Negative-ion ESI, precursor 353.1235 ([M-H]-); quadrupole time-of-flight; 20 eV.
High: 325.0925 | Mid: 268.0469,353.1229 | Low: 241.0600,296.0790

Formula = C16H17F3N4O2
Fragments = 325.0925 C14H12F3N4O2-
Rdbe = 9
Smiles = Cn1cnn(CC(=O)NC2(c3cccc(C(F)(F)F)c3)CCC2)c1=O
Name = 2-(4-methyl-5-oxo-4,5-dihydro-1H-1,2,4-triazol-1-yl)-N-{1-[3-(trifluoromethyl)phenyl]cyclobutyl}acetamide
